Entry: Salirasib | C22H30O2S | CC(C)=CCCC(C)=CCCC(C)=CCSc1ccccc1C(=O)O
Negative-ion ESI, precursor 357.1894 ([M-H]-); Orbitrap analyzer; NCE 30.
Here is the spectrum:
109.011 / 1000 [C6H5S-]; 151.993 / 307 [C7H4O2S-]; 153.001 / 938 [C7H5O2S-]
